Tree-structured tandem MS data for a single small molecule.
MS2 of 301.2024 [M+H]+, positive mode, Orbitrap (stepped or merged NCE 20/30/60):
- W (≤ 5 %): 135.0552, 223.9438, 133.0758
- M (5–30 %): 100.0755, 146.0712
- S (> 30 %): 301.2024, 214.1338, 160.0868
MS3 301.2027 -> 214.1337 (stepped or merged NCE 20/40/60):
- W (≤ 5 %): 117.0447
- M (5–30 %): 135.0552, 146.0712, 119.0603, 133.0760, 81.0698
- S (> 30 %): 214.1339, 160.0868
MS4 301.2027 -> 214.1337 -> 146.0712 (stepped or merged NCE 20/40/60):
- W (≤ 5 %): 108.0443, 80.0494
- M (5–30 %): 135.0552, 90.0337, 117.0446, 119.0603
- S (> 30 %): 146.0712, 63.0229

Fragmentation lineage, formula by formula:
C17H25N4O+ -(C4H9NO)-> C13H16N3+ -(C5H8)-> C8H8N3+
Question: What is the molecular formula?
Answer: C17H24N4O
Question: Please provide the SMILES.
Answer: Cc1nc(N2CCCC(CN3CCOCC3)C2)ccc1C#N
